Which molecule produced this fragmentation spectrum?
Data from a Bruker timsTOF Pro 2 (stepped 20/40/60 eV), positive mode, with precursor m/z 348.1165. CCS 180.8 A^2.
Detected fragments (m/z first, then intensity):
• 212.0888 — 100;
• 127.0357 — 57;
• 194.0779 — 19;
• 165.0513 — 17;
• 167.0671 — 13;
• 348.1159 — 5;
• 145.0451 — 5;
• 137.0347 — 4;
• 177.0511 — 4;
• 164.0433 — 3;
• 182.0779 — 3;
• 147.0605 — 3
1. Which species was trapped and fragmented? [M+H]+
2. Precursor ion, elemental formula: C17H16F2N3O3+
3. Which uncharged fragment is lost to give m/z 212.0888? C6H4N2O2
4. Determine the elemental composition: C17H15F2N3O3
5. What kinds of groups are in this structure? alcohol, tertiary amine, benzene ring, pyrrolidine, furan, aryl fluoride
6. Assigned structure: c1(C2CC(O)CN2Cc2nnc(-c3ccco3)o2)ccc(F)c(F)c1
